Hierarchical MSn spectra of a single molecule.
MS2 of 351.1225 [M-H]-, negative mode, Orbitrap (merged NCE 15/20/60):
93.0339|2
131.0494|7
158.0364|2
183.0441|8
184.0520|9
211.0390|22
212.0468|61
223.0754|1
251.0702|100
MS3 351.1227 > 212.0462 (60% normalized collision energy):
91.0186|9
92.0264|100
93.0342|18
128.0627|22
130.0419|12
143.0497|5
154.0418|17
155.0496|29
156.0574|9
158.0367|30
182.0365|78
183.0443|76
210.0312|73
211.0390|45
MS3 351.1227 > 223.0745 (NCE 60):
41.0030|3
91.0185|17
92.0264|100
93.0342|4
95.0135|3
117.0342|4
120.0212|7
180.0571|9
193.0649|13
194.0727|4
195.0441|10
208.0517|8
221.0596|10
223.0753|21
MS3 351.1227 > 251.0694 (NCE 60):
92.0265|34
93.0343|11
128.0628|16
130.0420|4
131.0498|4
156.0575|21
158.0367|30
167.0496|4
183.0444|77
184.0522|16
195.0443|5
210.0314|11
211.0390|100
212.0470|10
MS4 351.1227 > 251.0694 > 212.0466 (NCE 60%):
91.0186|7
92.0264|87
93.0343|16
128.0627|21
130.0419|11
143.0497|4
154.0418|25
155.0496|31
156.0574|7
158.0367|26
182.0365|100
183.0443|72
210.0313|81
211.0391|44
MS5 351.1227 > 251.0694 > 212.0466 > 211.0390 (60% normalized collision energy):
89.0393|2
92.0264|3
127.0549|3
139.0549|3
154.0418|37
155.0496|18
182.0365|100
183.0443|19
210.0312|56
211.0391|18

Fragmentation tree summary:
C21H19O5- -(C8H11O2)-> C13H8O3-
C21H19O5- -(C5H8O2)-> C16H11O3- -(C3H3)-> C13H8O3- -(H)-> C13H7O3-
1. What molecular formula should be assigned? C21H20O5
2. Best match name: 5-(4-(4-(Prop-2-yn-1-yloxy)benzoyl)phenoxy)pentanoic acid
3. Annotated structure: C#CCOc1ccc(C(=O)c2ccc(OCCCCC(=O)O)cc2)cc1
